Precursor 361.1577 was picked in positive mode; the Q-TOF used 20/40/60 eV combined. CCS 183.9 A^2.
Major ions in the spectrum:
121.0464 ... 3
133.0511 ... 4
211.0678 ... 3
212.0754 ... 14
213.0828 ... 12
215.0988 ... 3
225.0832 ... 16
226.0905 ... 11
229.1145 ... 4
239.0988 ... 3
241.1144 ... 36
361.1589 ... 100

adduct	[M+H]+
formula	C20H17FN6
smiles	N#Cc1nccc(N2CCC(c3nccc(-c4cccc(F)c4)n3)CC2)n1
name	4-{4-[4-(3-fluorophenyl)pyrimidin-2-yl]piperidin-1-yl}pyrimidine-2-carbonitrile
